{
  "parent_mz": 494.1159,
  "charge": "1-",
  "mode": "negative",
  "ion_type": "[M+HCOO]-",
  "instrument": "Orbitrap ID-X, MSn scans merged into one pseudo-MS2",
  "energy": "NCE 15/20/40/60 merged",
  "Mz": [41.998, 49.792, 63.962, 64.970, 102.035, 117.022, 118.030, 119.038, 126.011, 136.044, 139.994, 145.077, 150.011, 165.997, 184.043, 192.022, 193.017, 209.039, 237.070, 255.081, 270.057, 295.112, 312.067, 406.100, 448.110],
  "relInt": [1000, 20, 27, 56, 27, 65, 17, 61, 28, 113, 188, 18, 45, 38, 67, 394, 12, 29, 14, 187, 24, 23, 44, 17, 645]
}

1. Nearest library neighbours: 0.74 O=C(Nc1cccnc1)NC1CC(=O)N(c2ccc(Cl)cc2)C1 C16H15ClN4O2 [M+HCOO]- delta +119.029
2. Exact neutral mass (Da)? 449.1176
3. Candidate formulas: C21H24ClN3O4S (+0.2 ppm), C12H17F6N9OS (-0.9 ppm), C15H16F5N9S (+1.7 ppm), C13H28ClN5O6S2 (+1.7 ppm), C17H31ClF2NO2PS2 (-3.0 ppm); 140 CHNOPSFCl formulas within 5 ppm
4. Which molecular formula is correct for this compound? C21H24ClN3O4S
5. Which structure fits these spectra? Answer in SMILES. O=S(=O)(c1ccc(C(=O)NC2CC(=O)N(c3ccc(Cl)cc3)C2)cc1)N(CC)CC
